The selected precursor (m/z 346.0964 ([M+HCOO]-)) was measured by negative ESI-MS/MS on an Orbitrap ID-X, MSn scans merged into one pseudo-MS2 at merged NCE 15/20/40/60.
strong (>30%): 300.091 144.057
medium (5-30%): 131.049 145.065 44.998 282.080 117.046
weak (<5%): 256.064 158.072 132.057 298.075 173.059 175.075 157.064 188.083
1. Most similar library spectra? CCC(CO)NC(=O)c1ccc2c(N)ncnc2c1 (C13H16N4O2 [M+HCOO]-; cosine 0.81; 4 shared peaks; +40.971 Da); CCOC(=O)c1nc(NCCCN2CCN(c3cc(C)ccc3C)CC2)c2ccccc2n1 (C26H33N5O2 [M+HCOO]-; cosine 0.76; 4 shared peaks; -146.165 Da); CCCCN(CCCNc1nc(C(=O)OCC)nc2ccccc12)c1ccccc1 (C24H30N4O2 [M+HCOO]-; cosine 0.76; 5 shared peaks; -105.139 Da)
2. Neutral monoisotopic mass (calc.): 301.0982
3. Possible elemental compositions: C16H16ClN3O (0.0 ppm), C15H16N3O2P (+0.6 ppm), C13H19NO5S (-0.7 ppm); 15 CHNOPSFCl formulas within 5 ppm
4. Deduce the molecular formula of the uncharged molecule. C16H16ClN3O
5. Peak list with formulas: 300.091 C16H15ClN3O-, 144.057 C8H6N3-, 131.049 C7H5N3-
6. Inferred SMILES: OCCNc1nc2ccccc2n1Cc1cccc(Cl)c1
